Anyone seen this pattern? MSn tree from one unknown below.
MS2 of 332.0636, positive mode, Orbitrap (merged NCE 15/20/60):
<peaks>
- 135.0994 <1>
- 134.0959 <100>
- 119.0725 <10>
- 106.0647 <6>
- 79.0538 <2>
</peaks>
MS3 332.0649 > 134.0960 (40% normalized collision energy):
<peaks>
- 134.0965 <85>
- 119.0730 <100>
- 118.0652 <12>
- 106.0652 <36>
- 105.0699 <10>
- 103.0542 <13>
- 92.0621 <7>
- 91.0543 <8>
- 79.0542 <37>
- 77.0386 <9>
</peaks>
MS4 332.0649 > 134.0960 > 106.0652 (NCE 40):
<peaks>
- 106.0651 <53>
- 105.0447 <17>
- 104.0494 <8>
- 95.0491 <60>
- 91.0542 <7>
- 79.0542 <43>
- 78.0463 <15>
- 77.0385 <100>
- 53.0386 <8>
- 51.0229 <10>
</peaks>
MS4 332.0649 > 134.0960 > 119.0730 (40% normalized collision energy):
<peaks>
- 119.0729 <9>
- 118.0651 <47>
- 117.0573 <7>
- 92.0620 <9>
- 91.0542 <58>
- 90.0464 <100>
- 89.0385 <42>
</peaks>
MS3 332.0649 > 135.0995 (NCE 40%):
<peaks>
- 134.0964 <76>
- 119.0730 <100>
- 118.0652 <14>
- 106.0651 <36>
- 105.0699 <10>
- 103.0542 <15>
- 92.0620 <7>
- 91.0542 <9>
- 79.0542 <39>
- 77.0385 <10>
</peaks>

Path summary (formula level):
C17H19BrNO+ -(C8H7BrO)-> C9H12N+ -(C2H4)-> C7H8N+
C17H19BrNO+ -(C8H7BrO)-> C9H12N+ -(CH3)-> C8H9N+
{"adduct": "[M+H]+", "formula": "C17H18BrNO", "smiles": "CCc1ccc(NCCC(=O)c2ccc(Br)cc2)cc1"}
